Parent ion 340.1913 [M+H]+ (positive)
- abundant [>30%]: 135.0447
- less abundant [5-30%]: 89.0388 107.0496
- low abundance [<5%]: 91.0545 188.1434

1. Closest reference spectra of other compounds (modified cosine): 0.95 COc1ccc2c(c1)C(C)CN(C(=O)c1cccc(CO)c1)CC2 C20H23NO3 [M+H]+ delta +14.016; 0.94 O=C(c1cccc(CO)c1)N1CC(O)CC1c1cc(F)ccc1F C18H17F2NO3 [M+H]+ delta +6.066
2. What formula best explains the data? C21H25NO3
3. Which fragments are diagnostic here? 91.0545 = benzyl/tropylium
4. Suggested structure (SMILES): c1(CO)cccc(C(=O)N2CCCC(CO)(Cc3ccccc3)C2)c1
5. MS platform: Bruker timsTOF Pro 2
6. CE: 40 eV
7. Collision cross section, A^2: 182.9
